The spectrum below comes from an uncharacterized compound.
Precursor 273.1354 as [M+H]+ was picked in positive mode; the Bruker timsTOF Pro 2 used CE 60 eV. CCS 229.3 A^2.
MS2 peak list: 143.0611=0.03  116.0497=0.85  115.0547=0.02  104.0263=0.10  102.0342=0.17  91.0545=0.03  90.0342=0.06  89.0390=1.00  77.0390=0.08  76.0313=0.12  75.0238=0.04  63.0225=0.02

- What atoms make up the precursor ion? C14H17N4O2+
- Peak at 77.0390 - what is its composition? C6H5+
- Are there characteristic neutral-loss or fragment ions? 77.0390 = phenyl
- Which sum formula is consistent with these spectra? C14H16N4O2
- What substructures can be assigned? amide; benzene ring; morpholine
- Predicted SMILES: CC1COCCN1C(=O)c1ccccc1-n1ccnn1
